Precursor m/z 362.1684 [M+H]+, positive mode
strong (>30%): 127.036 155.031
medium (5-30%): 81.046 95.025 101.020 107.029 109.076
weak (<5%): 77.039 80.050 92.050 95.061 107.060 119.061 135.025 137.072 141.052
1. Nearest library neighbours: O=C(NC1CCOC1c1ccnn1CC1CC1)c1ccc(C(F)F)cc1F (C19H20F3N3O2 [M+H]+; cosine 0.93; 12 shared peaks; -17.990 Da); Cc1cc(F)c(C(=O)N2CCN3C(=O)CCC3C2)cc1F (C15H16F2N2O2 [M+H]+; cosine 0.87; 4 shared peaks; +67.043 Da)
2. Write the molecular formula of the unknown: C19H21F2N3O2
3. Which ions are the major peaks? 155.031 C8H5F2O+, 127.036 C7H5F2+, 95.025 C4H3N2O+
4. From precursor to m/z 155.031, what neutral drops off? C11H17N3O
5. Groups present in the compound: amide; benzene ring; pyrazole; aryl fluoride
6. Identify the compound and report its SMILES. Cc1ccc(F)c(C(=O)NC2CCOC2c2ccnn2CC2CC2)c1F
7. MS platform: Bruker timsTOF Pro 2
8. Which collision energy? 60 eV
9. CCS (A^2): 183.2
